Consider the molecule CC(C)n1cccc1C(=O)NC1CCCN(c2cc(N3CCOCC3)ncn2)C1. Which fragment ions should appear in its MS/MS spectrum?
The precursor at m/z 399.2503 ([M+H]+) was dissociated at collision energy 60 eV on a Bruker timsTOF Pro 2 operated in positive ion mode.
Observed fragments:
94.030 : 100 [C5H4NO+]
136.077 : 39 [C8H10NO+]
193.110 : 18 [C9H13N4O+]
203.130 : 5 [C11H15N4+]
219.126 : 33 [C11H15N4O+]
246.136 : 5 [C12H16N5O+]
247.157 : 29 [C13H19N4O+]
290.162 : 9 [C14H20N5O2+]
